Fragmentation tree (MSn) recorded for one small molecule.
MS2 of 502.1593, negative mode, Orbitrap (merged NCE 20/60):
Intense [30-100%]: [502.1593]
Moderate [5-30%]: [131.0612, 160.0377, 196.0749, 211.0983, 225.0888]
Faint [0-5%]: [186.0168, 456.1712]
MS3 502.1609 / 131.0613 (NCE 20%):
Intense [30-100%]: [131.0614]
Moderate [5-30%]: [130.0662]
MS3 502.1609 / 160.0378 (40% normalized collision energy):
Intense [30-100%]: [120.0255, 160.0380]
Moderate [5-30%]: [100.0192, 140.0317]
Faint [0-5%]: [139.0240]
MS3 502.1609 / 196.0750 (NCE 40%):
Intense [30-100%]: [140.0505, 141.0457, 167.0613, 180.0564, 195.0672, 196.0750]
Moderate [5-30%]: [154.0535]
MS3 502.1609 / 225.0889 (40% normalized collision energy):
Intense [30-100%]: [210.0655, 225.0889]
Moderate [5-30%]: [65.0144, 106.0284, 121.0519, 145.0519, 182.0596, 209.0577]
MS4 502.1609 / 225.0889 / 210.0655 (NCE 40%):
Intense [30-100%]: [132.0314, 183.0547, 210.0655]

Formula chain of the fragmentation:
C26H19F3N7O-, minus C18H12F3N5O gives C8H7N2-
C26H19F3N7O-, minus C15H10F3NO gives C11H9N6-, minus CH3 gives C10H6N6-
1. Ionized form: [M-H]-
2. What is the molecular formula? C26H20F3N7O
3. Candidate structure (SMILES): Cc1ccc(C(=O)Nc2cccc(C(F)(F)F)c2)cc1Nc1nc(-c2cccnc2)nc2nn(C)cc12
4. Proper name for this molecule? NVP-BHG712 isomer
